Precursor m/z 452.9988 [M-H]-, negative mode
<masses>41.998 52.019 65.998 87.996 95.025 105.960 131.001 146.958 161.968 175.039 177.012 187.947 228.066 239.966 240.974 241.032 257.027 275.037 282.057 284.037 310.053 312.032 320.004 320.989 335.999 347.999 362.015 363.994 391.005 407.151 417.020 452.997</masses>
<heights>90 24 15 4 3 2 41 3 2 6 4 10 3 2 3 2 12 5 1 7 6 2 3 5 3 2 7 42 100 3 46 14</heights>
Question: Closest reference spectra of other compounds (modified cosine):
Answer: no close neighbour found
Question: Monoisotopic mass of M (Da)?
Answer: 454.0060
Question: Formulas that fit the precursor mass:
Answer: C18H15ClN2O6S2 (+0.2 ppm), C18H10Cl2F2N4O4 (+3.0 ppm), C12H17ClFO13P (-4.1 ppm), C13H9ClFN10O2PS (+4.4 ppm); 214 CHNOPSFCl formulas within 5 ppm
Question: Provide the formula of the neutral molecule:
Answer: C18H15ClN2O6S2
Question: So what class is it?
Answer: Organoheterocyclic compounds > Benzodioxoles
Question: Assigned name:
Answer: Sitaxsentan
Question: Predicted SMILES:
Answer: Cc1cc2c(cc1CC(=O)c1sccc1S(=O)(=O)Nc1onc(C)c1Cl)OCO2
Question: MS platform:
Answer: Orbitrap ID-X
Question: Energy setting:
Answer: 30% (normalized)
